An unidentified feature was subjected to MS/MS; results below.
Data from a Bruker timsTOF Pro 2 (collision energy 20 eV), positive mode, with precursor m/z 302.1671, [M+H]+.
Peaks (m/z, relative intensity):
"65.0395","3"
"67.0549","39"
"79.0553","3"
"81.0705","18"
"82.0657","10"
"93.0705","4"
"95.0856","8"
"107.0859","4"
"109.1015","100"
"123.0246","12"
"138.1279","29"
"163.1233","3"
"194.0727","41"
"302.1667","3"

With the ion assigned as [M+H]+, the free molecule has mass 302.1671 - 1.0073 = 301.1598.
Mass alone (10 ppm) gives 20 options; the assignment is C17H20FN3O, error +2.6 ppm, RDBE 9.
Main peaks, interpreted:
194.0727 C9H9FN3O+, loss of C8H12
138.1279 C9H16N+, loss of C8H5FN2O
109.1015 C8H13+, loss of C9H8FN3O
107.0859 C8H11+, loss of C9H10FN3O
95.0856 C7H11+, loss of C10H10FN3O
82.0657 C5H8N+, loss of C12H13FN2O
81.0705 C6H9+, loss of C11H12FN3O
67.0549 C5H7+, loss of C12H14FN3O
Solution: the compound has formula C17H20FN3O and SMILES CC(NCc1noc(-c2ccccc2F)n1)C1CC1C1CC1.
